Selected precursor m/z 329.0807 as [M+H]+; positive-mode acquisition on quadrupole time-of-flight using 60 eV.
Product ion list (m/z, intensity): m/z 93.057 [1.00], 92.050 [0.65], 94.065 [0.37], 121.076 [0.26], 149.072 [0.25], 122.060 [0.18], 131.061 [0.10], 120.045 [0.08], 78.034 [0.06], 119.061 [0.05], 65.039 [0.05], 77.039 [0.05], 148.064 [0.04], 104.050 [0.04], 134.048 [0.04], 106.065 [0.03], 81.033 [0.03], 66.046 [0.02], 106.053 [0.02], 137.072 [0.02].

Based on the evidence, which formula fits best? C16H13ClN4O2
Connectivity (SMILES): c1nc(C)ccc1C(=O)NCc1nc(-c2cccc(Cl)c2)no1
Molecule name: N-{[3-(3-chlorophenyl)-1,2,4-oxadiazol-5-yl]methyl}-6-methylpyridine-3-carboxamide
